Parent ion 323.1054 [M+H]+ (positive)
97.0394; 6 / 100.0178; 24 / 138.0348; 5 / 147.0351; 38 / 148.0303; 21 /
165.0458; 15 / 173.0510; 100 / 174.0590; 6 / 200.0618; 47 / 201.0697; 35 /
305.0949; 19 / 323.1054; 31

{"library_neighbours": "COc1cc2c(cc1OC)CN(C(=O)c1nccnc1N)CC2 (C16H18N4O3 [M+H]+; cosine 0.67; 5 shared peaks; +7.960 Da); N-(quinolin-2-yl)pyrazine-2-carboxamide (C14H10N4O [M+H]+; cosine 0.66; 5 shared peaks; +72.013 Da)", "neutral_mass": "322.0978", "candidate_formulas": "C18H14F4O (+0.1 ppm), C11H22F3O3PS (+0.6 ppm), C16H11FN6O (+0.9 ppm), C16H19O5P (+3.5 ppm); 37 CHNOPSFCl formulas within 5 ppm", "formula": "C16H11FN6O", "fragments": "305.0949 C16H10FN6+, 200.0618 C11H7FN3+", "neutral_losses": "H2O (water) to 305.0949", "class": "Organoheterocyclic compounds > Diazanaphthalenes > Benzodiazines", "smiles": "O=C(NNc1nc2cc(F)ccc2n2cccc12)c1cnccn1", "instrument": "Orbitrap ID-X, MSn scans merged into one pseudo-MS2", "collision_energy": "stepped or merged NCE 20/40/45/60"}
